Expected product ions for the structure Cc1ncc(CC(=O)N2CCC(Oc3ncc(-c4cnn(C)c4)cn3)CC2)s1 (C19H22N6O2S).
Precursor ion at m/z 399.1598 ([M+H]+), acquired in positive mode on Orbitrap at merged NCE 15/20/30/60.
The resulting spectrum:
56.0494 7
84.0806 33
112.0214 12
140.0164 33
177.0771 29
181.0430 15
223.0901 100
399.1599 37
